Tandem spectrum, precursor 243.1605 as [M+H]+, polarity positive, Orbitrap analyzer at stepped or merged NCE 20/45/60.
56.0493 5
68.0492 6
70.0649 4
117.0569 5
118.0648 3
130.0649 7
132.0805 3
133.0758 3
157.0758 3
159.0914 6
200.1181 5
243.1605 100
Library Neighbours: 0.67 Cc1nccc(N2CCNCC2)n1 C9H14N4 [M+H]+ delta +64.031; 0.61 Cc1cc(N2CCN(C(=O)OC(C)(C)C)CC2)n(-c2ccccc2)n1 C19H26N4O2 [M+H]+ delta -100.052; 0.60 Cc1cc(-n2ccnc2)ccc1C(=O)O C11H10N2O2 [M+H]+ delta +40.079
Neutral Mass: 242.1531
Formula: C14H18N4
Precursor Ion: C14H19N4+
Fragments: 200.1181 C12H14N3+, 159.0914 C10H11N2+, 68.0492 C4H6N+
Groups: secondary amine; benzene ring; piperazine; pyrazole
Smiles: Cc1cc(N2CCNCC2)n(-c2ccccc2)n1
